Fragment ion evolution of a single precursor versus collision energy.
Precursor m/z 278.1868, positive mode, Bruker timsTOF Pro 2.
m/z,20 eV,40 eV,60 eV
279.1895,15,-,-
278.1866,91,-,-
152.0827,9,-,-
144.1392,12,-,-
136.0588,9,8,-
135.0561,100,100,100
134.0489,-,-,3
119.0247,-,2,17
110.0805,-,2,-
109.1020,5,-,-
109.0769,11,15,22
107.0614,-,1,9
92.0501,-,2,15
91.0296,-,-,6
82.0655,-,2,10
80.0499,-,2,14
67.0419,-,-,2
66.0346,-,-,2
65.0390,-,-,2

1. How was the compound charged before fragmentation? [M+H]+
2. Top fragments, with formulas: 144.1392 C8H18NO+, 135.0561 C7H7N2O+, 119.0247 C6H3N2O+, 109.0769 C6H9N2+, 92.0501 C6H6N+, 80.0499 C5H6N+
3. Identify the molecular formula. C15H23N3O2
4. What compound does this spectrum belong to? 1-(6-methylpyridin-3-yl)-3-{[2-(propan-2-yl)oxolan-3-yl]methyl}urea
5. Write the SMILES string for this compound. Cc1ccc(NC(=O)NCC2CCOC2C(C)C)cn1
